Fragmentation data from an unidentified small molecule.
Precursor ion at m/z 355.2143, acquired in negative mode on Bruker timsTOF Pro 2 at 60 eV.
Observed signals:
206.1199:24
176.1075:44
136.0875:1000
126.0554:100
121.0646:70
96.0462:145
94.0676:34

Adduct [M-H]- -> M = 355.2143 + 1.0073 = 356.2216 Da
Got 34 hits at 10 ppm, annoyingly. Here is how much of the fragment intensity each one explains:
C20H28N4O2 +1.0 ppm, 100%
C17H29FN4O3 -2.2 ppm, 100%
C18H33N2O3P -3.7 ppm, 100%
C19H33ClN2O2 -4.2 ppm, 100%
C17H32N4O2S -8.5 ppm, 100%
Tie-break: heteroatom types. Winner C20H28N4O2 (+1.0 ppm, RDBE 9); runner-up C17H29FN4O3 needs more element kinds.
Annotated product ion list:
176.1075 C11H14NO-, loss of C9H13N3O
136.0875 C7H10N3-, loss of C13H17NO2
126.0554 C6H8NO2-, loss of C14H19N3
121.0646 C8H9O-, loss of C12H18N4O
96.0462 C5H6NO-, loss of C15H21N3O
94.0676 C6H8N-, loss of C14H19N3O2
Bond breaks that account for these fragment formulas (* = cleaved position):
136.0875 *N(*)c1cc(C)nc(CC)n1
126.0554 *NC(=O)C1C2COCC21
Conclusion: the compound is c1(CC)nc(C)cc(N2CCC3(NC(=O)C4C5COCC54)CCCC23)n1, formula C20H28N4O2.
Note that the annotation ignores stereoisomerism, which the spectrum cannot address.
